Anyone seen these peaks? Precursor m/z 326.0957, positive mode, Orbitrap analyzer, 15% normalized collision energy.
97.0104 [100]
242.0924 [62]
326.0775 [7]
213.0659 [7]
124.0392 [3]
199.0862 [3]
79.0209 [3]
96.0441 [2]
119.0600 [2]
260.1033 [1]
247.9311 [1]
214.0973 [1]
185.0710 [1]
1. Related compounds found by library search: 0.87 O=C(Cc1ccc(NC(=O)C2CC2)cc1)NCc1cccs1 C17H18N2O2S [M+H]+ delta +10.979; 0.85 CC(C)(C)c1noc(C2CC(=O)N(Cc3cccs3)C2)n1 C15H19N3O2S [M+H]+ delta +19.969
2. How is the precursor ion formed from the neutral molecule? [M+H]+
3. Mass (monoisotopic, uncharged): 325.0885
4. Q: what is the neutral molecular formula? C17H15N3O2S
5. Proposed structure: O=C1CC(c2nc(-c3ccccc3)no2)CN1Cc1cccs1
